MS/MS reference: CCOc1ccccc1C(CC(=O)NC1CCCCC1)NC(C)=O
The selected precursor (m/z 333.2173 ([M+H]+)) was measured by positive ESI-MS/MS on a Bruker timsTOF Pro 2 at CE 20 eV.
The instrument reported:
'149.0968': 1000
'192.1024': 243
'234.1127': 99
'333.2167': 68
'274.1802': 58
'98.0970': 51
'121.0656': 48
'83.0859': 40
